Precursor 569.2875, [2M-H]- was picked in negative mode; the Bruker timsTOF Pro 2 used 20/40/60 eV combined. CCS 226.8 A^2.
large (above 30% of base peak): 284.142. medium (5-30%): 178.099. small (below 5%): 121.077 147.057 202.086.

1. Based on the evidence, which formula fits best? C16H19N3O2
2. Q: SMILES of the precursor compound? CN(Cc1cccc(O)c1)C(=O)C1CCc2cncn2C1
